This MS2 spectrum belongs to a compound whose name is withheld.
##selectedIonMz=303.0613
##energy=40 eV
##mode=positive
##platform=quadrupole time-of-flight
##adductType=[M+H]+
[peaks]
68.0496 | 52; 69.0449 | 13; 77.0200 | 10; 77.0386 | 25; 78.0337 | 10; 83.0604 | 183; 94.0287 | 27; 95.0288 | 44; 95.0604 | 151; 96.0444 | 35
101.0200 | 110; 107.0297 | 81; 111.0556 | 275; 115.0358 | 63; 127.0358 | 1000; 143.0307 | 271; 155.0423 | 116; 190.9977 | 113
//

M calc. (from [M+H]+): 303.0613 - 1.0073 = 302.0540 Da
Elemental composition C12H12F2N2O3S (+1.2 ppm, RDBE 7), picked from 67 formulas within 10 ppm.
Explaining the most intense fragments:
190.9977 C7H5F2O2S+, loss of C5H8N2O
127.0358 C7H5F2+, loss of C5H8N2O3S
115.0358 C6H5F2+, loss of C6H8N2O3S
111.0556 C5H7N2O+, loss of C7H6F2O2S
107.0297 C7H4F+, loss of C5H9FN2O3S
95.0604 C5H7N2+, loss of C7H6F2O3S
95.0288 C6H4F+, loss of C6H9FN2O3S
83.0604 C4H7N2+, loss of C8H6F2O3S
68.0496 C4H6N+, loss of C8H7F2NO3S
Compound: Cc1ccc(S(=O)(=O)NCCc2cnoc2)c(F)c1F; Formula: C12H12F2N2O3S
